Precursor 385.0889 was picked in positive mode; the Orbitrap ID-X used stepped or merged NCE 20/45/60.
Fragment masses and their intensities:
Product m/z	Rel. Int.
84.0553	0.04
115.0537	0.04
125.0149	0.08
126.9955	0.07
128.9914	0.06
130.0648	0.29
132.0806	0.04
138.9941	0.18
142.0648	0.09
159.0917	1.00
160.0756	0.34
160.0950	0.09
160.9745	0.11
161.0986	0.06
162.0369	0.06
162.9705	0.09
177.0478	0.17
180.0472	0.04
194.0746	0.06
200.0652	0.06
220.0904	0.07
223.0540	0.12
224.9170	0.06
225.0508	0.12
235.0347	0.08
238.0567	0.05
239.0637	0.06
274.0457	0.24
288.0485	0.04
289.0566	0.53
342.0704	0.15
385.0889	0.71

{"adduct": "[M+H]+", "formula": "C19H17ClN4OS", "name": "(+)-JQ-1-aldehyde", "smiles": "Cc1sc2c(c1C)C(c1ccc(Cl)cc1)=NC(CC=O)c1nnc(C)n1-2"}
